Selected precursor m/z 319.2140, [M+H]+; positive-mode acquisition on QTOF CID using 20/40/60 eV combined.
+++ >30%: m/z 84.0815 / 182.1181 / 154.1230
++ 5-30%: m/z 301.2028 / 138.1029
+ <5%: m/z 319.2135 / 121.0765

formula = C17H26N4O2
rdbe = 7
groups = amide; pyridine; piperidine
smiles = C1CCN(C(=O)CCC)C(C(=O)Nc2cccc(N(C)C)n2)C1
